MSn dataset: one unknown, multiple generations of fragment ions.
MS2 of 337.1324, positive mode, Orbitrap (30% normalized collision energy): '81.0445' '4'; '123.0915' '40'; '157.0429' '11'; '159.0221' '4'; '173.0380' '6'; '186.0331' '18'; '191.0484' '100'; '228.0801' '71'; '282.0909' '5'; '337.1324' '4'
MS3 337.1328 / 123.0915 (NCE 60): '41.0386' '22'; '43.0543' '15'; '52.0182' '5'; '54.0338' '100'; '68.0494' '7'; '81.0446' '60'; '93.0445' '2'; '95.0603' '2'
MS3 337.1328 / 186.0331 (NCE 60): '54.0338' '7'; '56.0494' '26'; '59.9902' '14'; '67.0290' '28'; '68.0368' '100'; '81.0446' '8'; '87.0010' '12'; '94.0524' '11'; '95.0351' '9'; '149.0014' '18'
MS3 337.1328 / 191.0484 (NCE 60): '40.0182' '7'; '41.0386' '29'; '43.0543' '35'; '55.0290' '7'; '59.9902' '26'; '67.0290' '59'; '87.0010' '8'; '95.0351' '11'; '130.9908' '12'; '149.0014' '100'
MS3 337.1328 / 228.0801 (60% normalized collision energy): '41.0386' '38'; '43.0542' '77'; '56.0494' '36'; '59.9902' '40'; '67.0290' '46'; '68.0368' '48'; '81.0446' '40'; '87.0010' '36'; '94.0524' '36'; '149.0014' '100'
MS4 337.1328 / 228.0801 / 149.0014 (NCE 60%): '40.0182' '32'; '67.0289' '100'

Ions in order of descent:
C15H21N4O3S+, minus C8H10N2O3S gives C7H11N2+
C15H21N4O3S+, minus C9H13NO gives C6H8N3O2S+
C15H21N4O3S+, minus C6H7NO gives C9H14N3O2S+
Q: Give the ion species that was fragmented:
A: [M+H]+
Q: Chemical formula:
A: C15H20N4O3S
Q: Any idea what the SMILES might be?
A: Cc1cc(OC2CN(S(=O)(=O)c3cn(C(C)C)cn3)C2)ccn1
